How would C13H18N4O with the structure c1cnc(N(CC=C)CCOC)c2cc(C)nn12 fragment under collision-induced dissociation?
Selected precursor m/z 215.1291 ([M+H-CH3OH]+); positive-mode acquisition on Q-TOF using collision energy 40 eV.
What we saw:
large	174.091 [C9H10N4+], 173.082 [C9H9N4+], 170.073 [C10H8N3+]
Collision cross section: 145.9
